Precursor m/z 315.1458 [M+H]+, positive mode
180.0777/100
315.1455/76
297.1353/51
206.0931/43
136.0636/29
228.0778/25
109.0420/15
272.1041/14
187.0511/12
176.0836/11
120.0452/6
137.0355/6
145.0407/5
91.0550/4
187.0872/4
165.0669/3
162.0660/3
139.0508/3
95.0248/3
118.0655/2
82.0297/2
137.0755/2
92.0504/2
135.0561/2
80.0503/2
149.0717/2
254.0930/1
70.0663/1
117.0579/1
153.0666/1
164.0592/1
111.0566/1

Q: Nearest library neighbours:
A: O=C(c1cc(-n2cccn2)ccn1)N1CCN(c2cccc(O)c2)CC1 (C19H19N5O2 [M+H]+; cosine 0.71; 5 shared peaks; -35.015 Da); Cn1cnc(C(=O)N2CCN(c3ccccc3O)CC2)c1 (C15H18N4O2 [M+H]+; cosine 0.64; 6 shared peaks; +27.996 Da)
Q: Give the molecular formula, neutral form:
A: C16H18N4O3
Q: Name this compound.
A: 2-[4-(6-methoxypyrimidine-4-carbonyl)piperazin-1-yl]phenol
Q: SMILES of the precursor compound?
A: c1nc(OC)cc(C(=O)N2CCN(c3ccccc3O)CC2)n1
Q: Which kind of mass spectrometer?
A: Bruker timsTOF Pro 2
Q: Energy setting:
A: 20/40/60 eV combined
Q: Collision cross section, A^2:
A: 176.7
